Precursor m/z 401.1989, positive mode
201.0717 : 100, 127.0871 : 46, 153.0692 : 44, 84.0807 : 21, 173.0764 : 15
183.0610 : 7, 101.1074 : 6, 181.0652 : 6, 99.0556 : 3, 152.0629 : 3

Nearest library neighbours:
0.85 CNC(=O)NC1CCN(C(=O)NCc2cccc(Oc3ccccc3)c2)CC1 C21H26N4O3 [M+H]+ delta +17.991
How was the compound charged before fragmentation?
[M+H]+
Formula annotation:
C21H25FN4O3
For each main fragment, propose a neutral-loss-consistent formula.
201.0717 C13H10FO+, 173.0764 C12H10F+, 153.0692 C12H9+, 127.0871 C6H11N2O+, 84.0807 C5H10N+
Putative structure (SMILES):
N1(C(=O)NCc2ccccc2Oc2cccc(F)c2)CCC(NC(=O)NC)CC1
Which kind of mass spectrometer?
Bruker timsTOF Pro 2
Collision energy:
40 eV
CCS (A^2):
190.0
